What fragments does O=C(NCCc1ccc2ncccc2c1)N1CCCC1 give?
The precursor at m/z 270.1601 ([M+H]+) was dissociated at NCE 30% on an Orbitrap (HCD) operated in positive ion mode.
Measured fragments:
70.065 23
72.081 59
98.060 142
115.087 23
143.073 22
156.081 775
199.087 999
270.161 161
